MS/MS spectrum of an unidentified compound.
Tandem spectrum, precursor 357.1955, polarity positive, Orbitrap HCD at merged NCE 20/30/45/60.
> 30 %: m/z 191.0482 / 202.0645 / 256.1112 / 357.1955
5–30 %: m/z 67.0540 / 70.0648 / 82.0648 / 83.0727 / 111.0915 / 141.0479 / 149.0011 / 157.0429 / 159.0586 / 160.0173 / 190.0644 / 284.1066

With [M+H]+ as the ion type, we get M = 357.1955 - 1.0073 = 356.1882.
With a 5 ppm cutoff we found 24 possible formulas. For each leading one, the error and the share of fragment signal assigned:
C16H28N4O3S 0.0 ppm, 100%
C14H22F2N8O -0.7 ppm, 83%
C16H25F5N2O -1.4 ppm, 83%
C14H30FN2O5P +1.6 ppm, 98%
C24H24N2O -1.8 ppm, 83%
Best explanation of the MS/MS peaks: C16H28N4O3S (0.0 ppm, RDBE 5).
Fragment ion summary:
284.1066 C12H18N3O3S+, loss of C4H11N
256.1112 C11H18N3O2S+, loss of C5H11NO
202.0645 C7H12N3O2S+, loss of C9H17NO
191.0482 C6H11N2O3S+, loss of C10H18N2
160.0173 C4H6N3O2S+, loss of C12H23NO
157.0429 C6H9N2OS+, loss of C10H20N2O2
82.0648 C5H8N+, loss of C11H21N3O3S
70.0648 C4H8N+, loss of C12H21N3O3S
67.0540 C5H7+, loss of C11H22N4O3S
Molecule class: Piperidines / Piperidinecarboxylic acids and derivatives
Best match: N-(BUTAN-2-YL)-1-{[1-(PROPAN-2-YL)-1H-IMIDAZOL-4-YL]SULFONYL}PIPERIDINE-4-CARBOXAMIDE (C16H28N4O3S), SMILES CC(CC)NC(=O)C1CCN(S(=O)(=O)c2cn(C(C)C)cn2)CC1
